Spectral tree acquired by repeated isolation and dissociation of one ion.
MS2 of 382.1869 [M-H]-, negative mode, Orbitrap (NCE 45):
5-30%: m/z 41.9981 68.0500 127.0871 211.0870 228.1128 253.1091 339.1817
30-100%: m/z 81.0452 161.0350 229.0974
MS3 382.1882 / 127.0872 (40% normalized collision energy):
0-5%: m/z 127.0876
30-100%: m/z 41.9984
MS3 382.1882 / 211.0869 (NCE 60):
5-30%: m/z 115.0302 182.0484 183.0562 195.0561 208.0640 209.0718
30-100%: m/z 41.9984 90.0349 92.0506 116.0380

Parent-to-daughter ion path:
C20H24N5O3-, minus C14H13N3O2 gives C6H11N2O-
C20H24N5O3-, minus C7H13N3O2 gives C13H11N2O-
FORMULA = C20H25N5O3
SMILES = c1ccc(C(=O)N2CCC(C(N)=O)CC2)c(NC(=O)c2cc(C)nn2CC)c1
